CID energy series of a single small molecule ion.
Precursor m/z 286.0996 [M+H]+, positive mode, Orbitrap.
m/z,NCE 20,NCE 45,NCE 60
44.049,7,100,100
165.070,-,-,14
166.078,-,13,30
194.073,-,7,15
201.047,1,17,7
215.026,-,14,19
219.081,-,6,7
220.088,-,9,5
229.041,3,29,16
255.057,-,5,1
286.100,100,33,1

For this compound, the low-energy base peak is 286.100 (C17H17ClNO+) and the high-energy base peak is 44.049 (C2H6N+).
Fragments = 229.041 C14H10ClO+; 215.026 C13H8ClO+; 201.047 C13H10Cl+; 194.073 C11H13ClN+; 166.078 C13H10+; 165.070 C13H9+; 44.049 C2H6N+
Formula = C17H16ClNO
Smiles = CN1CC2c3ccccc3Oc3ccc(Cl)cc3C2C1
Name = Asenapine
